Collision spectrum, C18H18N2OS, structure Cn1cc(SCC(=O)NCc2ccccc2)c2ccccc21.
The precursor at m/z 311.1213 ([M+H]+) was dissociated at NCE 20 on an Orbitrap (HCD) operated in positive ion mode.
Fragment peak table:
msms:
  91.0540: 727  # C7H7+
  108.0805: 930  # C7H10N+
  132.0804: 39  # C9H10N+
  162.0369: 913  # C9H8NS+
  176.0528: 27  # C10H10NS+
  204.0475: 54  # C11H10NOS+
  220.0664: 97  # C11H12N2OS+
  220.1119: 172
  221.1199: 47
  242.0846: 123
  252.0839: 1000
  266.1001: 22
  294.0946: 20  # C18H16NOS+
  311.1208: 745  # C18H19N2OS+
